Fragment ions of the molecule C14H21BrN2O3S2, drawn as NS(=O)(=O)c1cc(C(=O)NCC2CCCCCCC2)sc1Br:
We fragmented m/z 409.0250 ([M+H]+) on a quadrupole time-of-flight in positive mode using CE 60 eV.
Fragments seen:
DOMINANT (> 30 %)	69.070 [C5H9+]; 81.070 [C6H9+]; 96.998; 160.906 [C4H2BrS+]; 269.872
INTERMEDIATE (5–30 %)	81.986; 83.085 [C6H11+]; 148.908; 150.903; 188.900; 219.906; 219.910; 267.872; 268.875
